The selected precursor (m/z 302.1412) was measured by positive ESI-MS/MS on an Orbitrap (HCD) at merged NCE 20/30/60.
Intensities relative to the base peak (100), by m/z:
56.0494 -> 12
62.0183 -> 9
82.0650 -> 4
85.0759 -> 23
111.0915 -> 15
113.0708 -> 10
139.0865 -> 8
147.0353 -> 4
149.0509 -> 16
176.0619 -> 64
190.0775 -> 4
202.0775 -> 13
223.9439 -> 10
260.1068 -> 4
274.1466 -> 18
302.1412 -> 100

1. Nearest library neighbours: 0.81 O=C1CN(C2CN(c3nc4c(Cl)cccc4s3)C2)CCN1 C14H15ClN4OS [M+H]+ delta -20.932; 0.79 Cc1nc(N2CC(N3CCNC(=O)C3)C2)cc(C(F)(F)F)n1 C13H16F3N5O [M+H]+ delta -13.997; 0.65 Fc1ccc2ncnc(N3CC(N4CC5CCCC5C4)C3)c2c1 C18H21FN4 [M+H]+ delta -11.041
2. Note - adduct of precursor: [M+H]+
3. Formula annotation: C15H16FN5O
4. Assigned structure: O=C1CN(C2CN(c3ncnc4ccc(F)cc34)C2)CCN1
5. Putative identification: 4-[1-(6-fluoroquinazolin-4-yl)azetidin-3-yl]piperazin-2-one
